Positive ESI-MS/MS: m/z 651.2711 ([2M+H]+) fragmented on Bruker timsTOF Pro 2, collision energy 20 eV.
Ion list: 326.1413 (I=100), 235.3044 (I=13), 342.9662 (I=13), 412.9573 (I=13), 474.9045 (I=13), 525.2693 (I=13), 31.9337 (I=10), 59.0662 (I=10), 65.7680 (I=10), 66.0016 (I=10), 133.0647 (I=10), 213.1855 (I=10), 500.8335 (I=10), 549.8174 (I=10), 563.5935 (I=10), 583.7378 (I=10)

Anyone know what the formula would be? C19H19NO4. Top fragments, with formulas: 326.1413 C19H20NO4+, 133.0647 C9H9O+. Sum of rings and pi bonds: 11. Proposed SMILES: CC1(C)COc2c(C(=O)Nc3cccc(CC(=O)O)c3)cccc21. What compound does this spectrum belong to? 2-[3-(3,3-dimethyl-2,3-dihydro-1-benzofuran-7-amido)phenyl]acetic acid.
